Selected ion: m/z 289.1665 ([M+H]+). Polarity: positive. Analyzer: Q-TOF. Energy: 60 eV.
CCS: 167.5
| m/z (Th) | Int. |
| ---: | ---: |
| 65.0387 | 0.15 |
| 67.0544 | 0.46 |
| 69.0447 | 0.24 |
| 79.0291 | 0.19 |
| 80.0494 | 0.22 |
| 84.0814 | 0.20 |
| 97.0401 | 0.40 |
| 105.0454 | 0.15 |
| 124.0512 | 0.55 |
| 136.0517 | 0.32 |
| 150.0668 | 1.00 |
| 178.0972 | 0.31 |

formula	C15H20N4O2
fragments	150.0668 C7H8N3O+, 136.0517 C6H6N3O+, 124.0512 C5H6N3O+, 97.0401 C4H5N2O+, 67.0544 C5H7+
smiles	O=C(NC1CCCN(c2ncc[nH]c2=O)C1)C1CC=CC1
